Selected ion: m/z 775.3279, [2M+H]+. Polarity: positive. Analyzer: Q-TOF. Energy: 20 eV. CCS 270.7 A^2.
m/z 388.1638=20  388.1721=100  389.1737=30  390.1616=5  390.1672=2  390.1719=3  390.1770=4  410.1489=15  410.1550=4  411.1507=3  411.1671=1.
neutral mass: 387.1617
formula: C20H25N3O3S
